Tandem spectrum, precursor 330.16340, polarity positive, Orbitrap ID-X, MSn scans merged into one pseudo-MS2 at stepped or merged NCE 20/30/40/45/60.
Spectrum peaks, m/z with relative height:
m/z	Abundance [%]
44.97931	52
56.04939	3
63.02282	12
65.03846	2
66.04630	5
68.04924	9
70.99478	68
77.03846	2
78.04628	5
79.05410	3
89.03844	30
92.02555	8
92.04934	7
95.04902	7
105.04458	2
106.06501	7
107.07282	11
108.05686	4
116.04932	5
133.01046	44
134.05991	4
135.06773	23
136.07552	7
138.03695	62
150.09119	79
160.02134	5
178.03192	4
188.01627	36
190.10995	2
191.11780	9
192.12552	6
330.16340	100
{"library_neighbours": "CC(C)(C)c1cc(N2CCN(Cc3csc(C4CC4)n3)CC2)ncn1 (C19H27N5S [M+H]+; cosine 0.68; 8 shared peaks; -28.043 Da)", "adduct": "[M+H]+", "neutral_mass": "329.1562", "formula": "C18H23N3OS", "precursor_ion": "C18H24N3OS+", "smiles": "COc1cccc(N2CCN(Cc3csc(C4CC4)n3)CC2)c1"}
